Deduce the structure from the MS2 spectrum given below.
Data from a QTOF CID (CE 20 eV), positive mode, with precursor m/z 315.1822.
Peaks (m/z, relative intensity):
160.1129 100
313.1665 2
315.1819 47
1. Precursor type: [M+H]+
2. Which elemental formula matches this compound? C17H22N4O2
3. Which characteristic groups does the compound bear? amide; tertiary amine; benzene ring
4. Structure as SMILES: c1cccc2c1CCN(C(C)C(=O)NC(C)c1nc(C)no1)C2
